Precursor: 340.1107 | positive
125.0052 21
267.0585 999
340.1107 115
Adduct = [M+H]+
Formula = C18H17N3O2S
Fragments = 267.0585 C15H11N2OS+
Smiles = CCC(=O)NC(=S)Nc1ccc(-c2nc3cc(C)ccc3o2)cc1
Instrument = Orbitrap ID-X
Collision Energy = NCE 15
